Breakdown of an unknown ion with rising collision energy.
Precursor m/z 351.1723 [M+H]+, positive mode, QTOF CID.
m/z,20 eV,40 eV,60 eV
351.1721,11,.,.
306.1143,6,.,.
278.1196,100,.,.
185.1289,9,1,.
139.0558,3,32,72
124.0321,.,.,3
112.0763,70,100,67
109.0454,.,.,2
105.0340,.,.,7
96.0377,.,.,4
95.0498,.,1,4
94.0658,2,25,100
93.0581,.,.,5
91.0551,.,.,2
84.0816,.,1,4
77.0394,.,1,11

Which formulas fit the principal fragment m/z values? 278.1196 C15H17FNO3+, 139.0558 C8H8FO+, 112.0763 C6H10NO+
What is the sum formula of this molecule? C18H23FN2O4
Proposed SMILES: COc1ccc(CC(=O)N2C(C(=O)N(C)C)CC3OCCC32)cc1F
